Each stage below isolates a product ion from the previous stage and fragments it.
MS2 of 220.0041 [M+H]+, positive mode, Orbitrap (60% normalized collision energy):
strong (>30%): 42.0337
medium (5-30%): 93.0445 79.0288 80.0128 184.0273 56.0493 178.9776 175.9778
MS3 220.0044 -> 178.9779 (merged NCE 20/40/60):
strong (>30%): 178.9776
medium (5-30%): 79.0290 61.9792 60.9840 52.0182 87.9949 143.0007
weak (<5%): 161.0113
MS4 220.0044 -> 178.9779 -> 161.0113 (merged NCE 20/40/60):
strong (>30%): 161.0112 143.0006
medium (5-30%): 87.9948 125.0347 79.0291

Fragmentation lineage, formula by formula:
C7H8Cl2N3O+ -(C2H3N)-> C5H5Cl2N2O+
FORMULA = C7H7Cl2N3O
NAME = 5,8-DICHLORO-3,4-DIHYDRO-4-METHYL-2H-PYRIDAZINO[4,5-B][1,4]OXAZINE
SMILES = O1CCN(C)c2c(Cl)nnc(Cl)c21
